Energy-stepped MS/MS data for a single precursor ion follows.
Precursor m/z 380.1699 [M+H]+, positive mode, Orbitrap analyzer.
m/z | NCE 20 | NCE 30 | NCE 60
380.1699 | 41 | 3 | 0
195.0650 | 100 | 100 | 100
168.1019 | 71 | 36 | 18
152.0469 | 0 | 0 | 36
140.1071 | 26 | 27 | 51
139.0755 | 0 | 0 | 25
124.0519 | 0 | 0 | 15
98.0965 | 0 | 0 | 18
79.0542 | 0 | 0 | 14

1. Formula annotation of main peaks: 195.0650 C10H11O4+, 168.1019 C9H14NO2+, 152.0469 C8H8O3+, 140.1071 C8H14NO+, 139.0755 C8H11O2+, 124.0519 C7H8O2+, 98.0965 C6H12N+, 79.0542 C6H7+
2. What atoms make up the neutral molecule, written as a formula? C19H25NO7
3. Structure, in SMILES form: COc1cc(C(=O)OC2(C(=O)O)CC3CCC(C2)N3C)cc(OC)c1OC
